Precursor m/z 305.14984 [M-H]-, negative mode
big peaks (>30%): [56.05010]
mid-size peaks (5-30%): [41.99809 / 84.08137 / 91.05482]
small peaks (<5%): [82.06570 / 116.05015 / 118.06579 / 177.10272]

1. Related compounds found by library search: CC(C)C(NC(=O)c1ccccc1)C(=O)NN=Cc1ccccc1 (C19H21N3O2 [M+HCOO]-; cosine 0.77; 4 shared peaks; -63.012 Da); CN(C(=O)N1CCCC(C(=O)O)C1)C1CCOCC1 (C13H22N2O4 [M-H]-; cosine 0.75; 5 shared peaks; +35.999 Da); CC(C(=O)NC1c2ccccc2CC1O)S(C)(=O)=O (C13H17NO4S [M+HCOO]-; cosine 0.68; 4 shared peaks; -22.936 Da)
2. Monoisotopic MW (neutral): 306.1580
3. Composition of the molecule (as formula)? C16H22N2O4
4. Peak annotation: 177.10272 C10H13N2O-; 118.06579 C8H8N-; 116.05015 C8H6N-; 91.05482 C7H7-; 84.08137 C5H10N-; 56.05010 C3H6N-; 41.99809 CNO-
5. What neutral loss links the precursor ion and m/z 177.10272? C6H8O3
6. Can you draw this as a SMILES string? Cc1cccc(C(NC(=O)N(C)C2CCOCC2)C(=O)O)c1
7. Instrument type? Orbitrap ID-X
8. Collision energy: NCE 60
